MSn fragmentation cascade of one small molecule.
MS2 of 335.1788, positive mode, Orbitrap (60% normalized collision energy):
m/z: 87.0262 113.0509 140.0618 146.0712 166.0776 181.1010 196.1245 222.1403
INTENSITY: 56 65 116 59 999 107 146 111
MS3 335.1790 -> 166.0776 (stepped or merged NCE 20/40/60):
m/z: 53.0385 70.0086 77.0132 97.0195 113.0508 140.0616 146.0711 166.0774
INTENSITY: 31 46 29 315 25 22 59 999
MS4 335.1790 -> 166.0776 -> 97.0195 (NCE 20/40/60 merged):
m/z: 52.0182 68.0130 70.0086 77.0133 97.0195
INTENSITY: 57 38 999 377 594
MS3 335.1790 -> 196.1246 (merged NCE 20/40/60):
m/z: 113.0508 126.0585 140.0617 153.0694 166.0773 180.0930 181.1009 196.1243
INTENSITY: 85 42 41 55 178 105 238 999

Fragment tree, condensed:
C16H21F2N6+ -(C8H12FN3)-> C8H9FN3+ -(C4H7N)-> C4H2FN2+
C16H21F2N6+ -(C6H6FN3)-> C10H15FN3+
Question: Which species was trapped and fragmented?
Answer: [M+H]+
Question: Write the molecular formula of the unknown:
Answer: C16H20F2N6
Question: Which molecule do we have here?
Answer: 4-Tert-butyl-5-fluoro-6-[4-(5-fluoropyrimidin-4-yl)piperazin-1-yl]pyrimidine
Question: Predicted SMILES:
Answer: c1(F)c(N2CCN(c3ncncc3F)CC2)ncnc1C(C)(C)C
